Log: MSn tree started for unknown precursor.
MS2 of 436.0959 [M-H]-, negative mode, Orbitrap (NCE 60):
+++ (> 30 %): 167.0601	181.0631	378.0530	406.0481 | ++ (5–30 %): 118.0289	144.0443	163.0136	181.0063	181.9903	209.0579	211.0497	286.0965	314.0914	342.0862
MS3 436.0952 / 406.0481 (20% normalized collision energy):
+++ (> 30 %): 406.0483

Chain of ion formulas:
C22H18N3O5S-, minus C2H6 gives C20H12N3O5S-
Q: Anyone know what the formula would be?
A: C22H19N3O5S
Q: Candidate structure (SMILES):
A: COc1cc(NC2=NS(=O)(=O)c3ccccc32)c(OC)cc1NC(=O)c1ccccc1
